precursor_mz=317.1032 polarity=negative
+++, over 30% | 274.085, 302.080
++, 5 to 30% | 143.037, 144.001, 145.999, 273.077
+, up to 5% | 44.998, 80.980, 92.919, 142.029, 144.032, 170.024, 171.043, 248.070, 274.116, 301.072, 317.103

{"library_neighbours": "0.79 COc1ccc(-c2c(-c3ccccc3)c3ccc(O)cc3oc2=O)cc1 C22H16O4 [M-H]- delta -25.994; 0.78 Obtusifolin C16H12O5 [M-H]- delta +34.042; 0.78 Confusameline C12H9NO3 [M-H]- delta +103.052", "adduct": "[M-H]-", "candidate_formulas": "C13H15ClN8 (-1.1 ppm), C15H20F2O3S (+1.1 ppm), C18H14N4O2 (-3.8 ppm); 33 CHNOPSFCl formulas within 5 ppm", "formula": "C18H14N4O2", "precursor_ion": "C18H13N4O2-", "neutral_losses": "CH3 (a methyl radical) to 302.080", "rdbe": "14", "smiles": "COc1cccc(-c2cc(=O)n3[nH]c(-c4ccccc4)nc3n2)c1", "instrument": "Orbitrap ID-X", "collision_energy": "NCE 60%"}
